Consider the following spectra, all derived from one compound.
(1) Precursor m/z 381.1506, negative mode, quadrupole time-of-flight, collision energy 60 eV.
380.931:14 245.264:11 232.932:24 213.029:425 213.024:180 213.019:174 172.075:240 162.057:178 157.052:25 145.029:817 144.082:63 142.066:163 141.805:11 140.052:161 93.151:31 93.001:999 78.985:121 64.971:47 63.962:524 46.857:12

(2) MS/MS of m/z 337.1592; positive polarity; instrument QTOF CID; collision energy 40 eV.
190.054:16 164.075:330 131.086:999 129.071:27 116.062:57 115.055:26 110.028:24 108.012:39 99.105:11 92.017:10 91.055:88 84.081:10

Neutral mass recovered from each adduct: 336.1524 from 381.1506 as [M+HCOO]-, 336.1519 from 337.1592 as [M+H]+.
Formula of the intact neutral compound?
C17H24N2O3S
What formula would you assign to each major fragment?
from the [M+HCOO]- precursor, 172.075 C11H10NO-, 142.066 C10H8N-, 140.052 C10H6N-, 93.001 C2H5O2S-, 63.962 O2S-
SMILES:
CC1C(C)S(=O)(=O)CCN1C(=O)NCc1ccc2c(c1)CCC2
